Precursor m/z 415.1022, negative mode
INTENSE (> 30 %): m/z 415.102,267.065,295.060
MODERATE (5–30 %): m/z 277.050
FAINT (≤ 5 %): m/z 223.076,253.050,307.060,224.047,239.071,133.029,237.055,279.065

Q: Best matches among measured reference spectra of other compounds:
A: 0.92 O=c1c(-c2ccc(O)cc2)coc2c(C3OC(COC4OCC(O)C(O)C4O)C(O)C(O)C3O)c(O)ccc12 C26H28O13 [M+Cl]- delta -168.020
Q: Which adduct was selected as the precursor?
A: [M-H]-
Q: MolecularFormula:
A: C21H20O9
Q: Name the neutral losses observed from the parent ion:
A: C6H10O5 (an anhydrohexose) to 253.050
Q: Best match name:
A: Puerarin
Q: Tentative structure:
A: O=c1c(-c2ccc(O)cc2)coc2c(C3OC(CO)C(O)C(O)C3O)c(O)ccc12
Q: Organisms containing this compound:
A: Pueraria montana, Pueraria tuberosa, Pueraria edulis, Pueraria calycina
Q: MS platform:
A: Orbitrap ID-X
Q: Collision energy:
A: NCE 20/45/60 merged
